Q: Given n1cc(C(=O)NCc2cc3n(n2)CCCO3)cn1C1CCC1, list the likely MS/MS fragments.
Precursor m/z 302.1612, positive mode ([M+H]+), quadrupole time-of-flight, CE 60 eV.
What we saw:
STRONG:
95.0249 [C4H3N2O+]; 137.0716 [C7H9N2O+]
MEDIUM:
149.0716 [C8H9N2O+]
WEAK:
97.0408 [C4H5N2O+]; 109.0407 [C5H5N2O+]
